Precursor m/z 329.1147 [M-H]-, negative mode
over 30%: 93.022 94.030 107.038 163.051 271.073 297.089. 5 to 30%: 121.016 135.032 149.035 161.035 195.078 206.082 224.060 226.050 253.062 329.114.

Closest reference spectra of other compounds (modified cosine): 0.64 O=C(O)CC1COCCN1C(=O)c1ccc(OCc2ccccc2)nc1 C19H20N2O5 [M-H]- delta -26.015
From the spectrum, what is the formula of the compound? C17H18N2O5
Interpreted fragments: 297.089 C16H13N2O4-, 271.073 C14H11N2O4-, 253.062 C14H9N2O3-, 163.051 C8H7N2O2-, 161.035 C8H5N2O2-, 107.038 C6H5NO-, 94.030 C5H4NO-, 93.022 C5H3NO-
Contained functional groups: amide, methoxy, benzene ring, pyridine
Structure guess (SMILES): COCCN(Cc1ccc2c(c1)OCO2)C(=O)c1ccc(O)cn1
MS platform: Bruker timsTOF Pro 2
Collision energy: 40 eV
Collision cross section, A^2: 184.4
